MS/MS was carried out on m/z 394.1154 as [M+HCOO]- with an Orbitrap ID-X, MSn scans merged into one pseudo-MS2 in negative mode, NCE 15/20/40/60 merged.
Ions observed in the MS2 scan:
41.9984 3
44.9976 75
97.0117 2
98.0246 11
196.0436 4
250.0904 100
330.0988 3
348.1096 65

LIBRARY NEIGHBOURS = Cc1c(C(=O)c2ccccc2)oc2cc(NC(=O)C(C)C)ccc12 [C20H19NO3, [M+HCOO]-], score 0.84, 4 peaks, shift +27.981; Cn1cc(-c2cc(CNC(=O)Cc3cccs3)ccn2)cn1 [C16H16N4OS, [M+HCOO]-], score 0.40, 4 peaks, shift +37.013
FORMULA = C18H23NO2S2
NAME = N-{2-hydroxy-2-[(thiophen-3-yl)methyl]propyl}-1-(thiophen-2-yl)cyclopentane-1-carboxamide
SMILES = C(=O)(NCC(C)(O)Cc1ccsc1)C1(c2cccs2)CCCC1
